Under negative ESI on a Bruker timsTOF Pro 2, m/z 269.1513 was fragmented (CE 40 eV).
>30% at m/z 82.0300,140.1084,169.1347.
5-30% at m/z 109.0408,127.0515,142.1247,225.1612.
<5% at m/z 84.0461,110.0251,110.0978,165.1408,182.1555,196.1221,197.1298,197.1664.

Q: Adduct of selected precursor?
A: [M-H]-
Q: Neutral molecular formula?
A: C13H22N2O4
Q: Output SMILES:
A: CC(C)CC(CNC(=O)C1CCC(=O)N1)CC(=O)O
